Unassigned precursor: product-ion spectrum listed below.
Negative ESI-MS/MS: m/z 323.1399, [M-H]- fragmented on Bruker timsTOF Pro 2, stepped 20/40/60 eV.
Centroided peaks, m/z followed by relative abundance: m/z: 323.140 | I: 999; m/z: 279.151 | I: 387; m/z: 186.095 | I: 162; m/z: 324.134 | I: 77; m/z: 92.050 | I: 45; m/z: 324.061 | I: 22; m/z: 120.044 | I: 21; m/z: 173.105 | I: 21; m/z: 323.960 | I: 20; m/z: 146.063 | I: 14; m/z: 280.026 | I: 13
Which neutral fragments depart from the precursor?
CO2 (carbon dioxide) to 279.151
Formula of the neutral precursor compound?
C19H20N2O3
Structural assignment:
O=C(O)c1ccc(C(=O)N2CCCC(Nc3ccccc3)C2)cc1
Annotated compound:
4-[3-(phenylamino)piperidine-1-carbonyl]benzoic acid
